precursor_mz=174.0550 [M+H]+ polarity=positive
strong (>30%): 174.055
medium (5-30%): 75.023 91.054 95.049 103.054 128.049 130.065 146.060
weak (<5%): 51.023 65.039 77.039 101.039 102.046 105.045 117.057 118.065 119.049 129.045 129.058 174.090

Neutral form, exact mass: 173.0477
Deduce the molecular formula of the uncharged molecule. C10H7NO2
Fragment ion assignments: 146.060 C9H8NO+, 130.065 C9H8N+, 128.049 C9H6N+
Are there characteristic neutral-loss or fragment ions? 77.039 = phenyl
Class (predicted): Organoheterocyclic compounds > Quinolines and derivatives
Can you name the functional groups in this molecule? carboxylic acid, benzene ring, pyridine
Structure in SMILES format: C(=O)(O)c1cnc2ccccc2c1
What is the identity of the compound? Quinoline-3-carboxylic acid
Name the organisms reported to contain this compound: Portulaca oleracea
Instrument: Orbitrap ID-X, MSn scans merged into one pseudo-MS2
Which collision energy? stepped or merged NCE 15/20/40/45/60
